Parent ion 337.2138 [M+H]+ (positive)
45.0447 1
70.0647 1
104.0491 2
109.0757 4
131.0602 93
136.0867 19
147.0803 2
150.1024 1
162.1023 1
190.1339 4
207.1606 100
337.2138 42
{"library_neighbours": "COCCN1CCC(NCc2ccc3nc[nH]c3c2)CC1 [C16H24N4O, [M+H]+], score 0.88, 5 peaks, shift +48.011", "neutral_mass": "336.2062", "formula": "C19H24N6", "fragments": "207.1606 C11H19N4+, 190.1339 C11H16N3+, 136.0867 C7H10N3+, 131.0602 C8H7N2+, 109.0757 C6H9N2+", "smiles": "CCc1cc(N2CCC(NCc3ccc4nc[nH]c4c3)CC2)ncn1", "instrument": "Orbitrap ID-X", "collision_energy": "NCE 20/30/60 merged"}
